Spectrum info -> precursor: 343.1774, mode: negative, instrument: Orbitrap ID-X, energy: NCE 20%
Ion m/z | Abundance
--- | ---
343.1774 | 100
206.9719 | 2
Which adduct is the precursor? [M-H]-
Formulas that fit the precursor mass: C16H26F2N4S (+0.2 ppm), C18H24N4O3 (-0.5 ppm), C15H28ClF3N2O (+1.3 ppm); 22 CHNOPSFCl formulas within 5 ppm
Empirical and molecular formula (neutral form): C18H24N4O3
What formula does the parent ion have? C18H23N4O3-
